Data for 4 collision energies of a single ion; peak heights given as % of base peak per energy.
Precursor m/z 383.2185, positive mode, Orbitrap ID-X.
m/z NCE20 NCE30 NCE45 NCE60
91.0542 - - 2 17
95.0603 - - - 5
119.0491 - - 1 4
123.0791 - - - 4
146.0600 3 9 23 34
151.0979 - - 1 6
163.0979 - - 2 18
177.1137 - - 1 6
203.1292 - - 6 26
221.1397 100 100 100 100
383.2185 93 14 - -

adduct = [M+H]+
formula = C20H26N6O2
smiles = COc1ccc(CNCC2CC(O)CN2c2cc(N(C)C)ncn2)cc1C#N
